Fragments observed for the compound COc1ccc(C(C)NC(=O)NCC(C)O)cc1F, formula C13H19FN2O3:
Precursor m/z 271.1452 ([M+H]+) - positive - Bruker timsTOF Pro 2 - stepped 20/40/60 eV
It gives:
- above 30% of base peak: 153.071
- 5-30%: 76.076 / 77.039 / 103.055 / 109.045 / 138.048
- below 5%: 90.046 / 91.054 / 97.045 / 101.039 / 105.070 / 118.041 / 119.082 / 121.045 / 122.052 / 123.060 / 125.040 / 133.065 / 137.040
CCS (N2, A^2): 160.9
